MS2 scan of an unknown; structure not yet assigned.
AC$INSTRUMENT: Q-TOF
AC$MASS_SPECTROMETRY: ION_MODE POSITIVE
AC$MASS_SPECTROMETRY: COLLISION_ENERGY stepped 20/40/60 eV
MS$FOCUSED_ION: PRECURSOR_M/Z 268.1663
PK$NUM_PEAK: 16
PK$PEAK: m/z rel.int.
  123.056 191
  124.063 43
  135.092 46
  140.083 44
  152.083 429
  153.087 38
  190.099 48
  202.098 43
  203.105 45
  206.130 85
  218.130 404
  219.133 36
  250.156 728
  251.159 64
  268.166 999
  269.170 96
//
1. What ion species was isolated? [M+H]+
2. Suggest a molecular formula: C13H21N3O3
3. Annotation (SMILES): COCC1(O)CCN(c2nc(C)cc(OC)n2)CC1
